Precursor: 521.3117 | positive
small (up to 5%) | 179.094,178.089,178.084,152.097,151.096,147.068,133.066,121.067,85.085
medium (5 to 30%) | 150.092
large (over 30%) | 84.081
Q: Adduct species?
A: [2M+H]+
Q: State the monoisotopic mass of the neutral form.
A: 260.1525
Q: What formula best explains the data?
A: C15H20N2O2
Q: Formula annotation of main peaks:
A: 150.092 C9H12NO+; 84.081 C5H10N+
Q: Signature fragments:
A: 84.081 = tetrahydropyridinium (piperidine type)
Q: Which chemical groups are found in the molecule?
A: amide, phenol, secondary amine, benzene ring, piperidine
Q: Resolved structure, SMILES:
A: c1ccc(O)c2c1CN(C(=O)C1CCCCN1)CC2
Q: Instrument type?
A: Bruker timsTOF Pro 2
Q: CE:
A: 60 eV
Q: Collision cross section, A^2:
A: 220.2
